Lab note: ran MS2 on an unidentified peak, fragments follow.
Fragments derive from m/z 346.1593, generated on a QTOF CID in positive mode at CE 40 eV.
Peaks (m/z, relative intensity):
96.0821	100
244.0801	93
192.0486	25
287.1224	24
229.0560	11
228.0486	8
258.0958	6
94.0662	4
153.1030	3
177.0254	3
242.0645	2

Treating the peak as [M+H]+ leaves a neutral of 346.1593 - 1.0073 = 345.1520 Da.
Formula: C18H23N3O2S, +2.7 ppm, RDBE 9 (one of 59 candidates at 10 ppm).
Fragment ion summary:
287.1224 C16H19N2OS+, loss of C2H5NO
258.0958 C15H16NOS+, loss of C3H8N2O
244.0801 C14H14NOS+, loss of C4H10N2O
229.0560 C13H11NOS+, loss of C5H13N2O
228.0486 C13H10NOS+, loss of C5H14N2O
192.0486 C10H10NOS+, loss of C8H14N2O
153.1030 C8H13N2O+, loss of C10H11NOS
96.0821 C6H10N+, loss of C12H14N2O2S
94.0662 C6H8N+, loss of C12H16N2O2S
This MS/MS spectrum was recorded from C(=O)(CN1CCC(c2nc(-c3ccccc3OC)cs2)CC1)NC, which has the formula C18H23N3O2S.
